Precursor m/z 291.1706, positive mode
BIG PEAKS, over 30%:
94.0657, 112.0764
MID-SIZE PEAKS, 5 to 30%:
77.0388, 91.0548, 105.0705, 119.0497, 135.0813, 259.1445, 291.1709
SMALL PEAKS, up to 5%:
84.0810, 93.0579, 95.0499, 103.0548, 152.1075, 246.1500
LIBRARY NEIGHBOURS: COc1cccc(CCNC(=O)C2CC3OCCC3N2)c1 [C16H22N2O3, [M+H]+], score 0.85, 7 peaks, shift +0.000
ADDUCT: [M+H]+
NEUTRAL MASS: 290.1630
FORMULA: C16H22N2O3
PRECURSOR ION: C16H23N2O3+
FRAGMENTS: 259.1445 C15H19N2O2+, 135.0813 C9H11O+, 119.0497 C8H7O+, 112.0764 C6H10NO+, 105.0705 C8H9+, 94.0657 C6H8N+, 91.0548 C7H7+, 77.0388 C6H5+
SMILES: COCc1ccc(CNC(=O)C2CC3OCCC3N2)cc1
INSTRUMENT: Bruker timsTOF Pro 2
COLLISION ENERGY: stepped 20/40/60 eV
CCS: 176.2
